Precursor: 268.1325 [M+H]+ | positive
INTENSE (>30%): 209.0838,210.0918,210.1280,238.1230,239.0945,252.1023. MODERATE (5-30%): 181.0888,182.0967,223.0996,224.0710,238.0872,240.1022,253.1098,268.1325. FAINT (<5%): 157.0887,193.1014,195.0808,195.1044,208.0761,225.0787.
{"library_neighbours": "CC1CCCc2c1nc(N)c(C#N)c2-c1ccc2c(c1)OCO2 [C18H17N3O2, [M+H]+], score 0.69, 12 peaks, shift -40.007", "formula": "C17H17NO2", "fragments": "253.1098 C16H15NO2+, 252.1023 C16H14NO2+, 239.0945 C15H13NO2+, 238.1230 C16H16NO+, 210.1280 C15H16N+, 210.0918 C14H12NO+, 209.0838 C14H11NO+, 181.0888 C13H11N+", "groups": "aniline nitrogen; benzene ring", "name": "HLY78", "smiles": "CCc1cccc2c1N(C)Cc1cc3c(cc1-2)OCO3", "instrument": "Orbitrap ID-X", "collision_energy": "NCE 45%"}
